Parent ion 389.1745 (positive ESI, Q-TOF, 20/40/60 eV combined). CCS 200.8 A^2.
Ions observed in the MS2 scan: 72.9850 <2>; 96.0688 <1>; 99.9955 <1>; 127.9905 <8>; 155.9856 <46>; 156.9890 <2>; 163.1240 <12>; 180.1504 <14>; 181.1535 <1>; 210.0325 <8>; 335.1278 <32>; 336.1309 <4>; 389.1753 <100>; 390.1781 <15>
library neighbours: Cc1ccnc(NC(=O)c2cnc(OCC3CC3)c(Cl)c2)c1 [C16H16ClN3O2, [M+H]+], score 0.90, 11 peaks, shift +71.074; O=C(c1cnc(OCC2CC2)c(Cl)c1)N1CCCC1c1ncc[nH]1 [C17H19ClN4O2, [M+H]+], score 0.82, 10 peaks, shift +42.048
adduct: [M+H]+
candidate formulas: C17H26ClFN4O3 (-1.3 ppm), C20H25ClN4O2 (+1.6 ppm), C20H24F4O3 (+2.7 ppm), C18H29O7P (+5.5 ppm), C10H29ClN10S2 (-8.9 ppm); 107 CHNOPSFCl formulas within 10 ppm
formula: C20H25ClN4O2
precursor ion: C20H26ClN4O2+
fragments: 335.1278 C16H20ClN4O2+, 210.0325 C10H9ClNO2+, 180.1504 C10H18N3+, 155.9856 C6H3ClNO2+, 127.9905 C5H3ClNO+
groups: amide; pyridine; piperidine; imidazole; aryl chloride
smiles: C1CN(C(=O)c2cnc(OCC3CC3)c(Cl)c2)CCC1Cc1nccn1C
